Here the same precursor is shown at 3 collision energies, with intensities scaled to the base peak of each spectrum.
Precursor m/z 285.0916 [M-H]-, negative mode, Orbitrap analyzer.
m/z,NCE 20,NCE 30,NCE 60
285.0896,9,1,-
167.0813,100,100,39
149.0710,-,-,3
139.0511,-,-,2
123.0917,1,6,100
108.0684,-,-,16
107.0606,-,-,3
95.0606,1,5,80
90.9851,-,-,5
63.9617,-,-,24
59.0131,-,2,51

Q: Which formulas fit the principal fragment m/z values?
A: 123.0917 C7H11N2-, 108.0684 C6H8N2-, 95.0606 C5H7N2-, 63.9617 O2S-, 59.0131 C2H3O2-
Q: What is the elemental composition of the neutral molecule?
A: C12H18N2O4S
Q: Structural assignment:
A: Cc1nn(C2CCS(=O)(=O)C2)c(C)c1CCC(=O)O
